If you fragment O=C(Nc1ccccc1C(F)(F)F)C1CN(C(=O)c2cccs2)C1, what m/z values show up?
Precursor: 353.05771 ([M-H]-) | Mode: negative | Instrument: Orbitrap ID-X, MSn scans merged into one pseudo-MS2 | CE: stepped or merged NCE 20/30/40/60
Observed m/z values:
<MZ>41.00288 41.99813 71.01317 82.99546 160.03716 180.01111 214.04733 353.05545</MZ>
<intensity>38 11 80 52 19 100 63 30</intensity>
<label>"C2HO-" "CNO-" "" "" "C7H5F3N-" "" "" ""</label>
